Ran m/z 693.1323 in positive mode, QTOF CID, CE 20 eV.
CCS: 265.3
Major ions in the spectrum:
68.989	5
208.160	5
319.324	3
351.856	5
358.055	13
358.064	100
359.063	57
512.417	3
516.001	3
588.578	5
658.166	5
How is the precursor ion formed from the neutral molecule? [2M+Na]+. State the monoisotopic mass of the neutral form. 335.0724. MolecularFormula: C17H15ClFNO3. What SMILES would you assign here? O=C(c1c(O)cccc1F)N1CCOC(c2ccccc2Cl)C1.
